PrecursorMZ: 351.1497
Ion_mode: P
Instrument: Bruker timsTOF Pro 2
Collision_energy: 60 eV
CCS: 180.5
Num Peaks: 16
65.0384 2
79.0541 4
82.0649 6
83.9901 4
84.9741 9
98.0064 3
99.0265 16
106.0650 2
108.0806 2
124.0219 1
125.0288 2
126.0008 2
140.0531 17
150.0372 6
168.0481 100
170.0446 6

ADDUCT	[M+H]+
FORMULA	C16H22N4O3S
SMILES	C(C)(C)Cc1nc(C(=O)N2CC(OC)CC2c2nnc(C)o2)cs1
